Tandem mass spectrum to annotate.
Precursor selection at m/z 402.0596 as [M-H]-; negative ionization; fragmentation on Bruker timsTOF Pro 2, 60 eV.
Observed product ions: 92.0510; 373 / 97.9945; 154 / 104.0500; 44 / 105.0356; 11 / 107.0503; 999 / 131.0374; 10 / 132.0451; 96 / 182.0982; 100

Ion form [M-H]-; neutral M computed as 402.0596 + 1.0073 = 403.0669.
209 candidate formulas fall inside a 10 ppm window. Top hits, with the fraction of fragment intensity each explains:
C15H18NO10P +0.1 ppm, 100%
C16H18ClNO9 -0.3 ppm, 100%
C11H14F5N7S2 -0.9 ppm, 100%
C19H13N7S2 -1.3 ppm, 100%
C18H17N3O4S2 +2.1 ppm, 100%
Fragments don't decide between C18H17N3O4S2 and C19H13N7S2 here. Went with C18H17N3O4S2 (+2.1 ppm, RDBE 12).
Fragment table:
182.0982 C13H12N-, loss of C5H4N2O4S2
132.0451 C8H6NO-, loss of C10H10N2O3S2
107.0503 C7H7O-, loss of C11H9N3O3S2
104.0500 C7H6N-, loss of C11H10N2O4S2
97.9945 C3H2N2S-, loss of C15H14NO4S
92.0510 C6H6N-, loss of C12H10N2O4S2
Fragment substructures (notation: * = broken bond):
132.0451 *CC(=O)Nc1ccc(*)cc1
107.0503 *Oc1ccc(C)cc1
97.9945 *Nc1nccs1
92.0510 *Nc1ccc(*)cc1
What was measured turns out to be Cc1ccc(OCC(=O)Nc2ccc(S(=O)(=O)Nc3nccs3)cc2)cc1, i.e. C18H17N3O4S2.
